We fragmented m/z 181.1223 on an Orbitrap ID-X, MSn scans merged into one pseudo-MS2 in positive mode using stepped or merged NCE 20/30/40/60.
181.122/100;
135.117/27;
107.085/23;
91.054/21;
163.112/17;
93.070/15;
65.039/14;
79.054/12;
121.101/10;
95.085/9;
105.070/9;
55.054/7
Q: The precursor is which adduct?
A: [M+H]+
Q: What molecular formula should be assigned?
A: C11H16O2
Q: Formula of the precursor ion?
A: C11H17O2+
Q: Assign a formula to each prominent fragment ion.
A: 163.112 C11H15O+; 135.117 C10H15+; 121.101 C9H13+; 107.085 C8H11+; 93.070 C7H9+; 91.054 C7H7+; 79.054 C6H7+; 65.039 C5H5+
Q: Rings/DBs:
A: 4
Q: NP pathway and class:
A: Terpenoids; Apocarotenoids; Apocarotenoids (β-)
Q: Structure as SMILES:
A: CC1(C)CCCC2(C)OC(=O)C=C12
Q: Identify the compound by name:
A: Dihydroactinidiolide
Q: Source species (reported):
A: Nicotiana tabacum, Vitis vinifera, Centipeda minima, Actinidia polygama and 2 more
